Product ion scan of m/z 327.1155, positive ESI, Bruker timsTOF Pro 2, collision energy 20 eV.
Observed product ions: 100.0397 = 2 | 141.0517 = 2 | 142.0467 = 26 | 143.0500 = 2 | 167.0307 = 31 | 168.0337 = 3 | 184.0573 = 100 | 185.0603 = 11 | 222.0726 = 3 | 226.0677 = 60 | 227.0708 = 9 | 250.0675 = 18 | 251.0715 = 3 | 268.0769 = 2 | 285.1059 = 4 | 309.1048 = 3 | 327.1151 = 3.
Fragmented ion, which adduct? [M+H]+. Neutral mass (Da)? 326.1078. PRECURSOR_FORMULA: C15H17F2N2O4+. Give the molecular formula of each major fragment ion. 250.0675 C13H10F2NO2+; 226.0677 C11H10F2NO2+; 184.0573 C9H8F2NO+; 167.0307 C9H5F2O+; 142.0467 C7H6F2N+. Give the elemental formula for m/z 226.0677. C11H10F2NO2+. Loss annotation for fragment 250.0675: C2H7NO2. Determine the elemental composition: C15H16F2N2O4. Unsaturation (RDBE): 8. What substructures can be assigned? carboxylic acid; amide; benzene ring; aryl fluoride. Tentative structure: CC(=O)NC(CC(=O)NC1(C(=O)O)CC1)c1c(F)cccc1F.
